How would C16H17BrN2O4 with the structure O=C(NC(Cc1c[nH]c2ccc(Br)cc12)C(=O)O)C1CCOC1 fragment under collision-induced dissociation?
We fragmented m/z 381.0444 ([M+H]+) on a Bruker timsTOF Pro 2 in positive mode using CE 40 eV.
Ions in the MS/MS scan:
71.0494, 13% | 99.0444, 17% | 117.0573, 13% | 130.0665, 8% | 131.0730, 16% | 143.0728, 19% | 157.0766, 8% | 158.0841, 100% | 169.0509, 9% | 187.0626, 20% | 207.9759, 18% | 209.9919, 10% | 223.9703, 60% | 237.0025, 73% | 265.9814, 48%
Ion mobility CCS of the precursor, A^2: 174.2
